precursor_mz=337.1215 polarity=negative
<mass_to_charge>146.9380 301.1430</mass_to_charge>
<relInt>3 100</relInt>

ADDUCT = [M+Cl]-
NEUTRAL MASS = 302.1518
FORMULA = C18H22O4
CLASS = Dibenzylbutane lignans
NP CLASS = Shikimates and Phenylpropanoids > Lignans > Dibenzylbutane lignans
NAME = Masoprocol
SMILES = Oc1ccc(CC(C)C(C)Cc2ccc(O)c(O)c2)cc1O
REPORTED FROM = Schisandra chinensis, Larrea tridentata, Larrea divaricata, Larrea cuneifolia
INSTRUMENT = Orbitrap ID-X
COLLISION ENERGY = NCE 20%
